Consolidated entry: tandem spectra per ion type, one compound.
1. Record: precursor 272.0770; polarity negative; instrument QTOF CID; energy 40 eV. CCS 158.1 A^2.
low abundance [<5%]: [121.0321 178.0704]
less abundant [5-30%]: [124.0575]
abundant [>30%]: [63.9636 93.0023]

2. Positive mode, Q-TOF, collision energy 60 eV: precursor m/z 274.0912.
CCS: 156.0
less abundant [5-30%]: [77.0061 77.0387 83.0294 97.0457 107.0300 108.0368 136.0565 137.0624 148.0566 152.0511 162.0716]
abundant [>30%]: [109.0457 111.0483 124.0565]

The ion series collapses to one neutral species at 273.0843 from 272.0770 as [M-H]-, 273.0839 from 274.0912 as [M+H]+.
FORMULA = C12H16FNO3S
FRAGMENTS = from the [M+H]+ precursor, 148.0566 C9H7FN+; 136.0565 C8H7FN+; 124.0565 C7H7FN+; 109.0457 C7H6F+; 97.0457 C6H6F+
SMILES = O=S(=O)(CC)C(C)C(=O)Nc1cc(F)ccc1C
